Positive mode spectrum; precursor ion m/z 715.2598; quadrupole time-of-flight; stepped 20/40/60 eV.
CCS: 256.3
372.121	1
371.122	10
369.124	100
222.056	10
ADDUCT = [2M+Na]+
FORMULA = C18H22N2O3S
PRECURSOR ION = C36H44N4NaO6S2+
FRAGMENTS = 369.124 C18H22N2NaO3S+
GROUPS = carboxylic acid, amide, benzene ring, thiazole
SMILES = CC(C)(C)c1nc(CC(=O)NC(Cc2ccccc2)C(=O)O)cs1
